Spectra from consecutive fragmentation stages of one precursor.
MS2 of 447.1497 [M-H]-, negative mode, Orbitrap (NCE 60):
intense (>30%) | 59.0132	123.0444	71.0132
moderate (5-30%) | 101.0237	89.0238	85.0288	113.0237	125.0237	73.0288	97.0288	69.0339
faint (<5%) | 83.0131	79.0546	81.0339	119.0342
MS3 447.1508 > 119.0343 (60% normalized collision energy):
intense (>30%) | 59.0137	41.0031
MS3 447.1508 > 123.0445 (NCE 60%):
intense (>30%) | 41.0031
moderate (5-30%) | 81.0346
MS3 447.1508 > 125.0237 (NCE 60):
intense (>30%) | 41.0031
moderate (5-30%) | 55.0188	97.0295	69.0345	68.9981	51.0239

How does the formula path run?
C19H27O12- -(C15H20O8)-> C4H7O4-
C19H27O12- -(C12H20O10)-> C7H7O2-
C19H27O12- -(C13H22O9)-> C6H5O3-
Candidate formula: C19H28O12
Class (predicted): Organic oxygen compounds > Organooxygen compounds
Deduced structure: Cc1cc(O)cc(OC2OC(COC3OC(CO)C(O)C(O)C3O)C(O)C(O)C2O)c1
Compound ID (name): Orcinol gentiobioside
